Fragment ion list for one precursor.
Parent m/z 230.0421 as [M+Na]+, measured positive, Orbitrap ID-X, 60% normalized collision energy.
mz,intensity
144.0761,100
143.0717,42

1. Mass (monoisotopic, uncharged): 207.0532
2. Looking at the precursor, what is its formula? C10H9NNaO4+
3. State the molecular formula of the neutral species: C10H9NO4
4. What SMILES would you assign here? Cc1cc(-c2oc(C)cc2C(=O)O)no1
